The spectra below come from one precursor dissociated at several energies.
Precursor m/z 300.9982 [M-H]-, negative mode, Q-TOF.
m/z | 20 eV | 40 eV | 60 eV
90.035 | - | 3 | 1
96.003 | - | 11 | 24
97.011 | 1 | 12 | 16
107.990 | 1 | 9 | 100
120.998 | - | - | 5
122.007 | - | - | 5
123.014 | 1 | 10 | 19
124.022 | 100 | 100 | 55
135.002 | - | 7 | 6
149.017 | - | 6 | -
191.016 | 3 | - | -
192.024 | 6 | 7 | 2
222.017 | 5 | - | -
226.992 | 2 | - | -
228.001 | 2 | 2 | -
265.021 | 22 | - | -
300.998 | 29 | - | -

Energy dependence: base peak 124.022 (C6H6NS-) at low CE -> 107.990 (C5H2NS-) at high CE.
Interpreted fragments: 265.021 C10H9N4OS2-; 124.022 C6H6NS-; 123.014 C6H5NS-; 107.990 C5H2NS-; 97.011 C5H5S-; 96.003 C5H4S-. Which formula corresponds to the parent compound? C10H11ClN4OS2. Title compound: 3-[(5-chlorothiophen-2-yl)methyl]-3-methyl-1-(5-methyl-1,3,4-thiadiazol-2-yl)urea. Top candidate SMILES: Cc1nnc(NC(=O)N(C)Cc2ccc(Cl)s2)s1.
